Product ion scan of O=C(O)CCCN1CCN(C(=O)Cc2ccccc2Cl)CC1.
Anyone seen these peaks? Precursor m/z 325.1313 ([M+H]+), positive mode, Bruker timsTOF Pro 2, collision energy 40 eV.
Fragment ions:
**faint, <5%** 282.0881 171.1140 137.1077
**moderate, 5-30%** 222.0681 196.0519 155.1191 130.0867 87.0920 87.0443 84.0683
**intense, >30%** 173.1292 125.0161 112.0765
CCS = 174.6
